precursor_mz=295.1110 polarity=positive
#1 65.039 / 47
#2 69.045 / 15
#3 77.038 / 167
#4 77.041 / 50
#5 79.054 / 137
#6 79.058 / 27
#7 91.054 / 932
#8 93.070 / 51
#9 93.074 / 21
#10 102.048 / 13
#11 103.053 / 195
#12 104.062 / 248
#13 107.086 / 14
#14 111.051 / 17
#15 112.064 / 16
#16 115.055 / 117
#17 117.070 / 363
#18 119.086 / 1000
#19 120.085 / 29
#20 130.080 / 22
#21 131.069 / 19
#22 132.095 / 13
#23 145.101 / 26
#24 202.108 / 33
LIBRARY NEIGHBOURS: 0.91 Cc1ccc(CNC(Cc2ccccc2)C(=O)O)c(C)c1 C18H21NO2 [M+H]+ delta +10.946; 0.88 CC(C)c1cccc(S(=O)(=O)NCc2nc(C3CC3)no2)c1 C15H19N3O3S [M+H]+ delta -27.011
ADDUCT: [M+H]+
CANDIDATE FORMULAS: C14H18N2O3S (-0.3 ppm), C12H20FO5P (+1.6 ppm), C22H14O (-2.5 ppm), C15H19O4P (+5.5 ppm); 39 CHNOPSFCl formulas within 10 ppm
FORMULA: C14H18N2O3S
GROUPS: sulfone, benzene ring
SMILES: Cc1ccc(C)c(CS(=O)(=O)C(C)c2nnc(C)o2)c1
INSTRUMENT: Bruker timsTOF Pro 2
COLLISION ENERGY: 60 eV
CCS: 159.0
